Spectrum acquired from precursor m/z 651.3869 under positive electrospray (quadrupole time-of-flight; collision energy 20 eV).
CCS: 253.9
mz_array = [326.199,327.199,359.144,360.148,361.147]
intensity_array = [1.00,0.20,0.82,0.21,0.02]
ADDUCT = [2M+H]+
FORMULA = C18H23N5O
